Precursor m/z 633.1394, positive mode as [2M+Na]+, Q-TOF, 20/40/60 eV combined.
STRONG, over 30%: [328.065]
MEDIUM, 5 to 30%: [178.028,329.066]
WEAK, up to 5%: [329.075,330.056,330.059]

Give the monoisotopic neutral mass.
305.0747
MolecularFormula:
C13H12FN5OS
